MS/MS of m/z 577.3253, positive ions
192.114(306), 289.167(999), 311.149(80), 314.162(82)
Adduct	[2M+H]+
Neutral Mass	288.1586
Formula	C15H20N4O2
Fragments	289.167 C15H21N4O2+, 192.114 C10H14N3O+
Groups	lactam, urea, pyridine
Smiles	C=CC(C)NC(=O)NC1CCCN(c2cccnc2)C1=O
Instrument	Bruker timsTOF Pro 2
Collision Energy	20 eV
Ccs	233.1
